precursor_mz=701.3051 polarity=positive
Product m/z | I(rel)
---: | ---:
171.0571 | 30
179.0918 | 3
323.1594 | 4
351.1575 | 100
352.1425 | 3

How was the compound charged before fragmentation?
[2M+H]+
Write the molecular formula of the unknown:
C18H18N6O2
Q: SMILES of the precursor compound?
Cn1cc(N2CCN(C(=O)c3ccc(-c4cn[nH]c4)cc3)CC2=O)cn1
Chemical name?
1-(1-methyl-1H-pyrazol-4-yl)-4-[4-(1H-pyrazol-4-yl)benzoyl]piperazin-2-one
MS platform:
Bruker timsTOF Pro 2
CE:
stepped 20/40/60 eV
Collision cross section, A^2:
268.5
